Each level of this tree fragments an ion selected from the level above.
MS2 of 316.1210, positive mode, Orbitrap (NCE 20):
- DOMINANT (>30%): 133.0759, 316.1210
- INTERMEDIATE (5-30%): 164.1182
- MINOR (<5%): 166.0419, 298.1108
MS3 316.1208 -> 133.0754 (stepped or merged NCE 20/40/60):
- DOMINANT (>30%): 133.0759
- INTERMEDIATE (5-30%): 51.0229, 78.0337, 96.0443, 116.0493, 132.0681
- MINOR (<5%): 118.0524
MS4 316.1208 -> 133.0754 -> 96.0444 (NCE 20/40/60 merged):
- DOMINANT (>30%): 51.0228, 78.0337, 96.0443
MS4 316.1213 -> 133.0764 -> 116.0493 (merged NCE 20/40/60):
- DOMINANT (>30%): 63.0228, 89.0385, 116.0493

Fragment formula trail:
C17H19ClN3O+ -(C9H10ClNO)-> C8H9N2+ -(H3N)-> C8H6N+
1. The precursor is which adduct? [M+H]+
2. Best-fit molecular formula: C17H18ClN3O
3. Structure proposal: CN(C(=O)Cc1ccccc1Cl)C1CN(c2ccccn2)C1
